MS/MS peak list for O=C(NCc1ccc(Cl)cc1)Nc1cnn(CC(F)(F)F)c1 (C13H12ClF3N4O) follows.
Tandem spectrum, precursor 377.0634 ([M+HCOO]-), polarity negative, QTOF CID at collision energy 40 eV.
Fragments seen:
[76.0191 = 0.059; 81.0333 = 0.257; 94.0417 = 0.290; 96.0285 = 0.045; 97.0213 = 0.504; 111.0022 = 0.062; 117.0275 = 0.157; 121.0660 = 0.054; 124.0346 = 0.091; 138.0110 = 0.746; 143.0073 = 0.049; 164.0442 = 1.000 = C5H5F3N3-; 166.0071 = 0.418; 211.0945 = 0.040; 331.0607 = 0.040 = C13H11ClF3N4O-]
Ion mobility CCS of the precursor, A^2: 253.8
